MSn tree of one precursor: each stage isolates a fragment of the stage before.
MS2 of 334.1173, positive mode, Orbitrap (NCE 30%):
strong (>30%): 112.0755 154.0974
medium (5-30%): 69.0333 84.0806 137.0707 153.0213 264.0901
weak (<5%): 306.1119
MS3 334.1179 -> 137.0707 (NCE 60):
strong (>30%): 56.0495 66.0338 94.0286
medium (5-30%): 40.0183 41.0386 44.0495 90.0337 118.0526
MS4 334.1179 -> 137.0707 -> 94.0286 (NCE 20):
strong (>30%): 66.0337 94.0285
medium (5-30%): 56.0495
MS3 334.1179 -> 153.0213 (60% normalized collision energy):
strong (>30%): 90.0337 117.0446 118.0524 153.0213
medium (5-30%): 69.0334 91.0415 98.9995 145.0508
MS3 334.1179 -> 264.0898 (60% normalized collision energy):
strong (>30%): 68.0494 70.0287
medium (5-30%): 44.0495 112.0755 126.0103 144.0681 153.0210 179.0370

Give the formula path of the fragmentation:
C14H17ClN7O+ -(C7H11N5O)-> C7H6ClN2+
C14H17ClN7O+ -(CH2N4)-> C13H15ClN3O+
PRECURSOR_TYPE:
[M+H]+
Candidate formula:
C14H16ClN7O
Compound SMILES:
O=C(CCCn1cnnn1)NCCn1cnc2cc(Cl)ccc21
